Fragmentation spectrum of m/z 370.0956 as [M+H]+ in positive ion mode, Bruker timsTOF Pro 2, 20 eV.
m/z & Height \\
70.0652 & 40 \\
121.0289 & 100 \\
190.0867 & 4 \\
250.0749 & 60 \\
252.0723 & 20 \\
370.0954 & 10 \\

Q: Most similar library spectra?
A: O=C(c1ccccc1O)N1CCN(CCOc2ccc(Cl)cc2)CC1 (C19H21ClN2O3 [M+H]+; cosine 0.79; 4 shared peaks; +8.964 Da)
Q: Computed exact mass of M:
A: 369.0880
Q: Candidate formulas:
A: C19H16ClN3O3 (+0.8 ppm), C10H17F5N3O4P (+1.7 ppm), C20H11N5O3 (+5.8 ppm), C12H12F5N5O3 (+6.2 ppm), C9H17Cl2F4N7 (+6.7 ppm); 126 CHNOPSFCl formulas within 10 ppm
Q: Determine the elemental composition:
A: C19H16ClN3O3
Q: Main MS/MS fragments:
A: 250.0749 C12H13ClN3O+; 190.0867 C11H12NO2+; 121.0289 C7H5O2+; 70.0652 C4H8N+
Q: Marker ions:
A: 70.0652 = pyrrolinium (proline/pyrrolidine immonium)
Q: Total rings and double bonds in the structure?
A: 13
Q: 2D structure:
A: O=C(c1ccccc1O)N1CCCC1c1nc(-c2cccc(Cl)c2)no1
